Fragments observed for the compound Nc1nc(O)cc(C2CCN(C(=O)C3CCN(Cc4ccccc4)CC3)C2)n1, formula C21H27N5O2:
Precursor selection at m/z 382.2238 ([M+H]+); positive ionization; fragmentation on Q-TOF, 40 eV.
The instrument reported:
>30%: [91.055 [C7H7+]	202.123 [C13H16NO+]]
5-30%: [174.129 [C12H16N+]	181.110 [C8H13N4O+]]
<5%: [152.083 [C7H10N3O+]	172.113 [C12H14N+]	275.150 [C14H19N4O2+]	382.224 [C21H28N5O2+]]
CCS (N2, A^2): 193.1
